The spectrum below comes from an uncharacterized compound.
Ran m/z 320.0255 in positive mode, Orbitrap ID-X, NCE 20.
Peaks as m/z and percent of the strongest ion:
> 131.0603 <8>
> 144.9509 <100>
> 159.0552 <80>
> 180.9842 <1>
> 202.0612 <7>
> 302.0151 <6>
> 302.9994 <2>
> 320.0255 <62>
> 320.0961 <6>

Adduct [M+H]+ -> M = 320.0255 - 1.0073 = 319.0182 Da
Elemental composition C14H10ClN3O2S (0.0 ppm, RDBE 11), picked from 39 formulas within 5 ppm.
MS2 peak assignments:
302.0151 C14H9ClN3OS+, loss of water (H2O)
202.0612 C10H8N3O2+, loss of C4H3ClS
159.0552 C9H7N2O+, loss of C5H4ClNOS
144.9509 C5H2ClOS+, loss of C9H9N3O
131.0603 C8H7N2+, loss of C6H4ClNO2S
Likely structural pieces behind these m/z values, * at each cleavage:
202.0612 *C(=O)NCc1nccnc1-c1ccoc1
159.0552 *Cc1nccnc1-c1ccoc1
144.9509 *C(=O)c1ccc(Cl)s1
Name: 5-chloro-N-{[3-(furan-3-yl)pyrazin-2-yl]methyl}thiophene-2-carboxamide; Formula: C14H10ClN3O2S; SMILES: O=C(NCc1nccnc1-c1ccoc1)c1ccc(Cl)s1
